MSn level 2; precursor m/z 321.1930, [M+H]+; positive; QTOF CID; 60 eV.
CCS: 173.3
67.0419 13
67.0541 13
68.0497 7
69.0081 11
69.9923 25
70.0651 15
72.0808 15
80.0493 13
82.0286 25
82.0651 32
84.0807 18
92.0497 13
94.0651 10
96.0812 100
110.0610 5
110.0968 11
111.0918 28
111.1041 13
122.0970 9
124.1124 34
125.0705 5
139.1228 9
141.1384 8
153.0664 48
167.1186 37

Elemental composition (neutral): C16H24N4O3
Precursor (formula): C16H25N4O3+
functional_groups: amide, tertiary amine, piperazine, pyrrolidine
Structure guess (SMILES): CC(C)c1cc(NC(=O)C(=O)N2CC3CCCN3CC2C)no1
